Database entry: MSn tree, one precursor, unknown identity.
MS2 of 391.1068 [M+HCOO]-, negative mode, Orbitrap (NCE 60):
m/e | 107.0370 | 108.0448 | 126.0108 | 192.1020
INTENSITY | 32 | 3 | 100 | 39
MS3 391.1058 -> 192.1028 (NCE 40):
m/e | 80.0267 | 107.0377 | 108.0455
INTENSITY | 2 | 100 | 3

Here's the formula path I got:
C19H20ClN2O5- -(C8H6ClNO3)-> C11H14NO2-
FORMULA: C18H19ClN2O3
SMILES: O=C(Nc1ccc(Cl)cc1)Nc1cccc(OCC2CCCO2)c1
